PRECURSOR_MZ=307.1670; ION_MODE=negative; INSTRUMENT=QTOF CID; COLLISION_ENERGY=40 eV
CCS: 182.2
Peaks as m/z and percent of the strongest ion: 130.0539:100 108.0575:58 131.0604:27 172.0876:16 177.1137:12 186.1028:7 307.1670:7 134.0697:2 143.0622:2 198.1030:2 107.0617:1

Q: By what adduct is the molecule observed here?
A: [M-H]-
Q: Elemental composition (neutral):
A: C17H20N6
Q: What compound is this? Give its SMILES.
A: c1cccc2[nH]c(CN3CCN(c4cc(C)ncn4)CC3)nc12
